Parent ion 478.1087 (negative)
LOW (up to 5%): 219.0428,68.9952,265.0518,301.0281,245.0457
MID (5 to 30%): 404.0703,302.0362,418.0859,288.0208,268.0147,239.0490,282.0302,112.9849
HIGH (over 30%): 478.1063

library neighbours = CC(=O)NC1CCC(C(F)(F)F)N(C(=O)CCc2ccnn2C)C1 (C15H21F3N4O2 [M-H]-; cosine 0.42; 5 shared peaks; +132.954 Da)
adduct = [M-H]-
formula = C24H19ClFN5O3
smiles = N#Cc1ccc(Cn2nc(-c3cc(Cl)c(NCC(O)CO)nc3F)c3ccccc3c2=O)cc1
name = HBV-IN-4
instrument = Orbitrap ID-X
collision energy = stepped or merged NCE 20/45/60
